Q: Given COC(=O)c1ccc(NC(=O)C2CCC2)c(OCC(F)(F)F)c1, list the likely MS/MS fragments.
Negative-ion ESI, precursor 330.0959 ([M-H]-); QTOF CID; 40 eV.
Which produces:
101.027;224 C7H3N- | 130.030;388 C8H4NO- |
133.017;151 | 144.046;98 |
145.017;166 C8H3NO2- | 149.029;90 |
160.041;999 C9H6NO2- | 174.019;141 C9H4NO3- |
187.027;129 C10H5NO3- | 188.036;110 |
192.031;545 C9H6NO4- | 208.041;164 C10H7FNO3-
Ion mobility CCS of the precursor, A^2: 174.7
